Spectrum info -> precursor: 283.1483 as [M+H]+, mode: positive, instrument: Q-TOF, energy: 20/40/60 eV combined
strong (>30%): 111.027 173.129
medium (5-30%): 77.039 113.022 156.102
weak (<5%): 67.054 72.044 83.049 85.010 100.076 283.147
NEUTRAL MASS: 282.1402
FORMULA: C14H22N2O2S
GROUPS: amide; secondary amine; thiophene
SMILES: O=C(C1CCC(CNC(C)c2cccs2)O1)N(C)C
